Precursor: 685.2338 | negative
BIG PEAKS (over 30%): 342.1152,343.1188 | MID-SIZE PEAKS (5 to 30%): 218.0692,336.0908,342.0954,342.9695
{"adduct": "[2M-H]-", "formula": "C19H18FNO4", "fragments": "342.1152 C19H17FNO4-", "instrument": "Bruker timsTOF Pro 2", "collision_energy": "20 eV", "ccs": "261.8"}
